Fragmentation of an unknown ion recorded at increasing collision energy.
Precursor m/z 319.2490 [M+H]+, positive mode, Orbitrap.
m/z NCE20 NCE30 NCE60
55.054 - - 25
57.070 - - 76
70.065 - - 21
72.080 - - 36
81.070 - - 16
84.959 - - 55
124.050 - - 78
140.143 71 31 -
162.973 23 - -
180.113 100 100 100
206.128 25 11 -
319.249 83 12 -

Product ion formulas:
206.128 C11H16N3O+, 180.113 C9H14N3O+, 140.143 C9H18N+, 124.050 C5H6N3O+, 81.070 C6H9+, 72.080 C4H10N+, 70.065 C4H8N+, 57.070 C4H9+
MolecularFormula:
C18H30N4O
Proposed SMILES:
CC1CCN(C(=O)Nc2cc(C(C)(C)C)nn2C)CC12CCC2
